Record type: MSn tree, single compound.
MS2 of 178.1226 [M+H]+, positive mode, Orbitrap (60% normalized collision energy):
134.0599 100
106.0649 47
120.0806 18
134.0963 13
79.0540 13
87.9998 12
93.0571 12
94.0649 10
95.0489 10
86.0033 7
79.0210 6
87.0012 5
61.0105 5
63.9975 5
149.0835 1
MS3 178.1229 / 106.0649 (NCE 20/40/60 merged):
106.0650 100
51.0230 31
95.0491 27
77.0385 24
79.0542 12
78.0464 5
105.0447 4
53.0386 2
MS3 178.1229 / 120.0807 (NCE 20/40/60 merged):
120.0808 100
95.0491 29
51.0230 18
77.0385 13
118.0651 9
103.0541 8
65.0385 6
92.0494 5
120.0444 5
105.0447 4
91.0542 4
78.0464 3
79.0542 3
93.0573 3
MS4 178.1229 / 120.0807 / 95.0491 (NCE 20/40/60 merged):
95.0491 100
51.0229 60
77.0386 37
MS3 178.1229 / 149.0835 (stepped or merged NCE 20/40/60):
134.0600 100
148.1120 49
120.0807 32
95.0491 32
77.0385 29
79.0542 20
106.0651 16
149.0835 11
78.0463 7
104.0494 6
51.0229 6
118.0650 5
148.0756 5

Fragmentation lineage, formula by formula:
C11H16NO+, minus C4H8O gives C7H8N+
C11H16NO+, minus C3H6O gives C8H10N+
C11H16NO+, minus C2H5 gives C9H11NO+
Molecular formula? C11H15NO. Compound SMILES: CCN(CC)c1ccc(C=O)cc1. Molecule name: 4-(Diethylamino)benzaldehyde.
